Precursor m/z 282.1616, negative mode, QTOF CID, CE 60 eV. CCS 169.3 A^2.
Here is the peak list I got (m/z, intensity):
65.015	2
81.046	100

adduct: [M-H]-
formula: C17H21N3O
precursor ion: C17H20N3O-
fragments: 81.046 C4H5N2-
smiles: O=C(Cc1ccn[nH]1)NCC1(Cc2ccccc2)CCC1
